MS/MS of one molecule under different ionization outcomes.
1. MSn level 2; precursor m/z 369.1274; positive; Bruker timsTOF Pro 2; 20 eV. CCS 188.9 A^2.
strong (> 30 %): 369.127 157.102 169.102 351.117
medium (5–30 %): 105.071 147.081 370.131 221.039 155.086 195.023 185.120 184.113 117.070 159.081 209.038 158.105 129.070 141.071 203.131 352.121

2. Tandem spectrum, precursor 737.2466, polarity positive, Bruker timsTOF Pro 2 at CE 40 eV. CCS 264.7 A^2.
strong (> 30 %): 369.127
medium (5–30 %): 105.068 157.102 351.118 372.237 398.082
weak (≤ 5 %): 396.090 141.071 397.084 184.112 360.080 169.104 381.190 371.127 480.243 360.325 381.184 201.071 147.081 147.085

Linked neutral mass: 368.1201 from 369.1274 as [M+H]+, 368.1197 from 737.2466 as [2M+H]+
{"formula": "C20H20N2O3S", "fragments": "from the [2M+H]+ precursor, 369.127 C20H21N2O3S+, 157.102 C12H13+, 141.071 C11H9+, 105.068 C8H9+", "name": "3-({3,4-dihydrospiro[2-benzopyran-1,4'-piperidin]-1'-yl}sulfonyl)benzonitrile", "smiles": "N#Cc1cccc(S(=O)(=O)N2CCC3(CC2)OCCc2ccccc23)c1"}
